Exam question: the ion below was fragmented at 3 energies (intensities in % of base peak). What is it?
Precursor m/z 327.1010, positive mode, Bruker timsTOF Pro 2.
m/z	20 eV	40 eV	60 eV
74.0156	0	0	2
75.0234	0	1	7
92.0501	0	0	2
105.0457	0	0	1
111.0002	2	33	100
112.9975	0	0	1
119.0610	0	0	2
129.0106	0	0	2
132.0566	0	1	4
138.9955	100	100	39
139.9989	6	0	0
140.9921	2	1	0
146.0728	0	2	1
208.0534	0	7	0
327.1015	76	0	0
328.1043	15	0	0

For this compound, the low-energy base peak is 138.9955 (C7H4ClO+) and the high-energy base peak is 111.0002 (C6H4Cl+).
Precursor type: [M+H]+. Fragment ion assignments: 138.9955 C7H4ClO+, 111.0002 C6H4Cl+. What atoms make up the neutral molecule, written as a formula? C17H15ClN4O. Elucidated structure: N#Cc1ccc(N2CCN(C(=O)c3cccc(Cl)c3)CC2)cn1.
